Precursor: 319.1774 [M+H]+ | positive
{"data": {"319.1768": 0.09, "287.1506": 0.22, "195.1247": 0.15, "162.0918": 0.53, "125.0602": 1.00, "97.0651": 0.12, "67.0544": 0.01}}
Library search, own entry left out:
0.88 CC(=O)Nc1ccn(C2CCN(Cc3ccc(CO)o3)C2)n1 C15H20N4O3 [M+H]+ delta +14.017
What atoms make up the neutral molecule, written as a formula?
C16H22N4O3
Structure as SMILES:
COCc1ccc(CN2CCC(n3ccc(NC(C)=O)n3)C2)o1
Identify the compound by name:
N-[1-(1-{[5-(methoxymethyl)furan-2-yl]methyl}pyrrolidin-3-yl)-1H-pyrazol-3-yl]acetamide
Instrument:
Bruker timsTOF Pro 2
CE:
20 eV
Collision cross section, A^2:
173.6
